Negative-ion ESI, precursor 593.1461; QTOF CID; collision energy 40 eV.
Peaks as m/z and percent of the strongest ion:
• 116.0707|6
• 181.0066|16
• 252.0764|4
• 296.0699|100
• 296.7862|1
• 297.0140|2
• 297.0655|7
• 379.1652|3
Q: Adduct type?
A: [2M-H]-
Q: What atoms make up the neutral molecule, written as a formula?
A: C14H16ClNO4
Q: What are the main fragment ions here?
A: 296.0699 C14H15ClNO4-, 181.0066 C9H6ClO2-, 116.0707 C5H10NO2-
Q: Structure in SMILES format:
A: CC(C)C(NC(=O)C1Cc2cc(Cl)ccc2O1)C(=O)O
Q: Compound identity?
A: (2S)-2-[(5-chloro-2,3-dihydro-1-benzofuran-2-yl)formamido]-3-methylbutanoic acid
